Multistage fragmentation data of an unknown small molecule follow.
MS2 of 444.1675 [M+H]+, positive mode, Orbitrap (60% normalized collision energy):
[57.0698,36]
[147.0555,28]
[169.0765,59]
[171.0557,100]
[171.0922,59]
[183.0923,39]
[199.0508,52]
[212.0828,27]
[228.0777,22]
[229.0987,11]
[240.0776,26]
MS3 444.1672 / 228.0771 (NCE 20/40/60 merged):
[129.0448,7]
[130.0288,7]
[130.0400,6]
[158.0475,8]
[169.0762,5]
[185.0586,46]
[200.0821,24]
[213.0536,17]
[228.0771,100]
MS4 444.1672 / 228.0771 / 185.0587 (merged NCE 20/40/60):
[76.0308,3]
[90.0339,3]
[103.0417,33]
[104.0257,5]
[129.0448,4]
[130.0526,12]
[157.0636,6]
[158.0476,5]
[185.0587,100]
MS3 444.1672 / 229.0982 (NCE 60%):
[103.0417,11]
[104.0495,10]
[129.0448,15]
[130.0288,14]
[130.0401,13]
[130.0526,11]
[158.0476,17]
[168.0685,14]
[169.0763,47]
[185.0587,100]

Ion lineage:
C24H22N5O4+, minus C12H12N2O2 gives C12H10N3O2+, minus HN3 gives C12H9O2+
C24H22N5O4+, minus C11H9N3O2 gives C13H13N2O2+
From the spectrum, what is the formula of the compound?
C24H21N5O4
Elucidated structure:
CC1NC2N(C1=O)c1ccccc1C21CC2C(=O)N(C)C(O1)c1nc3ccccc3c(=O)n12
Identify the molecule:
Cottoquinazoline F
